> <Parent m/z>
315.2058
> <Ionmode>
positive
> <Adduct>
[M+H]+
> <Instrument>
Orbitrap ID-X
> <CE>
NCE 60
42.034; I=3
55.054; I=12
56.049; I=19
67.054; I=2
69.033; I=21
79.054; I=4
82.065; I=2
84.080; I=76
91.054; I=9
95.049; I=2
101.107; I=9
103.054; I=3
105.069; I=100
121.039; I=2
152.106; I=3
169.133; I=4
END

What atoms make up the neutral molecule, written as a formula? C19H26N2O2. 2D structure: CC(CC(=O)N1CCC(NC(=O)C2CC2)CC1)c1ccccc1.
